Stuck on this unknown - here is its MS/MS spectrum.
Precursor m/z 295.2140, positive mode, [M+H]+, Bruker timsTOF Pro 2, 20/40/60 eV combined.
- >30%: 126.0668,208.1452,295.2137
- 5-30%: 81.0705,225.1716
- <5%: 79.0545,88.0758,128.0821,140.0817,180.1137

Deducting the [M+H]+ adduct from the precursor gives 295.2140 - 1.0073 = 294.2067 Da.
Of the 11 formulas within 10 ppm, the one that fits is C15H26N4O2 (+3.9 ppm, RDBE 5).
Taking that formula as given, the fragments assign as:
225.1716 C11H21N4O+, loss of C4H6O
208.1452 C11H18N3O+, loss of C4H9NO
128.0821 C5H10N3O+, loss of C10H17NO
126.0668 C5H8N3O+, loss of C10H19NO
81.0705 C6H9+, loss of C9H18N4O2
Structural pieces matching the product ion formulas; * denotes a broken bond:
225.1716 *NC1CCCCC1Cc1nn(C)c(=O)n1C
208.1452 *C1CCCCC1Cc1nn(C)c(=O)n1C
128.0821 *Cc1nn(C)c(=O)n1C
126.0668 *Cc1nn(C)c(=O)n1C
All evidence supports C15H26N4O2 with the connectivity CC(C)C(=O)NC1CCCCC1Cc1nn(C)c(=O)n1C.
